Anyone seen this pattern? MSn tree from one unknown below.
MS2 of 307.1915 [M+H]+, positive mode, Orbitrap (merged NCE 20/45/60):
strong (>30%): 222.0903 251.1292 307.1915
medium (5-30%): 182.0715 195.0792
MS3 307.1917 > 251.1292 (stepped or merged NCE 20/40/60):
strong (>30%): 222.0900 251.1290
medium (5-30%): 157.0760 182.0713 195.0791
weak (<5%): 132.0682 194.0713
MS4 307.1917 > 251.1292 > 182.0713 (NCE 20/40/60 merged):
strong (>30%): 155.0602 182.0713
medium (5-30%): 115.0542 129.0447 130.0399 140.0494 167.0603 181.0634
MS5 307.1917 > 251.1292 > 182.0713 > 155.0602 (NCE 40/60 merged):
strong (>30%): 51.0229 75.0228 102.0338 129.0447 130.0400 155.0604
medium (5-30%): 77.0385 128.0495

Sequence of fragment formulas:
C19H23N4+ -(C4H8)-> C15H15N4+
Formula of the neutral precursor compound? C19H22N4. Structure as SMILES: CCCc1cc(NC(C)CC)n2c(nc3ccccc32)c1C#N.
